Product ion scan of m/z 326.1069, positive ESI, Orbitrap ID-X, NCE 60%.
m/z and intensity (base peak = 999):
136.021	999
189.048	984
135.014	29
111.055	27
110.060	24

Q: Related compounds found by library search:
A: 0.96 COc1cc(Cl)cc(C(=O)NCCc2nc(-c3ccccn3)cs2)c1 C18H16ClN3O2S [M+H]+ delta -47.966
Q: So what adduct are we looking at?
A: [M+H]+
Q: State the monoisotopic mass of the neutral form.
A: 325.0997
Q: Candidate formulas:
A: C16H15N5OS (-0.3 ppm), C16H21ClNO2P (-0.7 ppm), C12H18ClF2N3O3 (-2.6 ppm), C10H18Cl2FN7 (+3.5 ppm), C13H21F2NO2S2 (+4.4 ppm); 29 CHNOPSFCl formulas within 5 ppm
Q: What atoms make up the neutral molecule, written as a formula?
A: C16H15N5OS
Q: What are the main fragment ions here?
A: 189.048 C10H9N2S+
Q: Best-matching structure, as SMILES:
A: Cc1cnc(C(=O)NCCc2nc(-c3ccccn3)cs2)cn1
